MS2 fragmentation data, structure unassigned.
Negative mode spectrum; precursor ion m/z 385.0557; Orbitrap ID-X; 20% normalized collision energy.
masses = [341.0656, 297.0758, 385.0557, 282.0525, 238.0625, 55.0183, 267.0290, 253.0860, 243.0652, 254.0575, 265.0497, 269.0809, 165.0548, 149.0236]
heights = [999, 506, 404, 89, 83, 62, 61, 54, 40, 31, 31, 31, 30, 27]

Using [M-H]-, the arithmetic 385.0557 + 1.0073 gives 386.0630 Da for M.
109 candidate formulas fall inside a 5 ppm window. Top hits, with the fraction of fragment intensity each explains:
C13H21ClFN2O4PS -0.6 ppm, 100%
C15H18F4O3S2 -1.0 ppm, 96%
C17H16F2O6S -1.5 ppm, 96%
C19H14O9 -2.1 ppm, 100%
Candidate C19H14O9 preferred (-2.1 ppm, RDBE 13); candidates such as C13H21ClFN2O4PS achieve the same coverage only with more heteroatom kinds.
What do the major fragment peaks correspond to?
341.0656 C18H13O7-, loss of carbon dioxide (CO2)
297.0758 C17H13O5-, loss of C2O4
282.0525 C16H10O5-, loss of C3H3O4
267.0290 C15H7O5-, loss of C4H6O4
238.0625 C15H10O3-, loss of C4H3O6
Biosynthetic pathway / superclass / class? Polyketides / Aromatic polyketides
Best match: Stictic acid (C19H14O9), SMILES COc1cc(C)c2c(c1C=O)Oc1c(c(C)c(O)c3c1C(O)OC3=O)OC2=O
